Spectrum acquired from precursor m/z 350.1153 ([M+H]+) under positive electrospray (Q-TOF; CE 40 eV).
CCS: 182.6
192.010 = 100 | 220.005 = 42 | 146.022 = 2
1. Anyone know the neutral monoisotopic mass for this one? 349.1072
2. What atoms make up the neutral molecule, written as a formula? C14H18F3N3O2S
3. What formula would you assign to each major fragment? 220.005 C8H5F3NOS+; 192.010 C7H5F3NS+
4. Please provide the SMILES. CC(C)(C)NC(=O)CNC(=O)CSc1ccc(C(F)(F)F)cn1
